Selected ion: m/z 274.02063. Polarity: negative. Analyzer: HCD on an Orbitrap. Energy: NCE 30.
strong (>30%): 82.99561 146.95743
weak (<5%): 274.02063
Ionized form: [M-H]-. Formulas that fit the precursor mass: C11H6FN5OS (+0.7 ppm), C10H13NO4S2 (-2.5 ppm), C6HF4N9 (-4.4 ppm); 19 CHNOPSFCl formulas within 5 ppm. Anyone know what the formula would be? C10H13NO4S2. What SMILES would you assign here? O=C(O)C1CCCCN1S(=O)(=O)c1cccs1.
